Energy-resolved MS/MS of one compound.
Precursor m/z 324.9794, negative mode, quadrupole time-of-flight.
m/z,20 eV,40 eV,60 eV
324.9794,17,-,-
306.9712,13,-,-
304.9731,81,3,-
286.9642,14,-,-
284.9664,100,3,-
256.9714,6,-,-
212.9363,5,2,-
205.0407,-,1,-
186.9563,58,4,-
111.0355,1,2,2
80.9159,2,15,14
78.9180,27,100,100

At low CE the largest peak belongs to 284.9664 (C13H6BrN2O-); by high CE, 78.9180 (Br-) is largest.
Question: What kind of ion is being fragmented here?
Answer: [M-H]-
Question: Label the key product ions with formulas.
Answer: 304.9731 C13H7BrFN2O-, 284.9664 C13H6BrN2O-, 186.9563 C7H5BrF-, 78.9180 Br-
Question: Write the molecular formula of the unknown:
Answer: C13H9BrF2N2O
Question: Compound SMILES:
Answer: O=C(Cc1cc(Br)ccc1F)Nc1ccncc1F
Question: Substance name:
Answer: 2-(5-bromo-2-fluorophenyl)-N-(3-fluoropyridin-4-yl)acetamide
